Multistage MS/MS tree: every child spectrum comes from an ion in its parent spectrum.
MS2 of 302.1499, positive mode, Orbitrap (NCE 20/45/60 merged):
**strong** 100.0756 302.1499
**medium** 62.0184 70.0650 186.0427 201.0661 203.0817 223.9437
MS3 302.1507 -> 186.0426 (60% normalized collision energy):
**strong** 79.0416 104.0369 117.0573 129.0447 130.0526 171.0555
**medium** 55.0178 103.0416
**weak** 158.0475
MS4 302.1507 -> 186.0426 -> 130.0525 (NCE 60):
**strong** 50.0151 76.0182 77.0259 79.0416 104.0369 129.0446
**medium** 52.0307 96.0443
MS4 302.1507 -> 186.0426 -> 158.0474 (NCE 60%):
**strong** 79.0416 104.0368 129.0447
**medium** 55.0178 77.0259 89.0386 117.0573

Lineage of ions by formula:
C16H20N3O3+ -(C6H14NO)-> C10H6N2O2+ -(C2O2)-> C8H6N2+
C16H20N3O3+ -(C6H14NO)-> C10H6N2O2+ -(CO)-> C9H6N2O+
ADDUCT	[M+H]+
FORMULA	C16H19N3O3
SMILES	COc1ccc(NC(=O)C2CN(C)CCO2)c2cccnc12
